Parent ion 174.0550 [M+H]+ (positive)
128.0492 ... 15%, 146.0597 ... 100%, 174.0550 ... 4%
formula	C10H7NO2
fragments	146.0597 C9H8NO+, 128.0492 C9H6N+
smiles	O=C(O)c1nccc2ccccc12
name	Isoquinoline-1-carboxylic acid
instrument	Orbitrap ID-X
collision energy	NCE 30
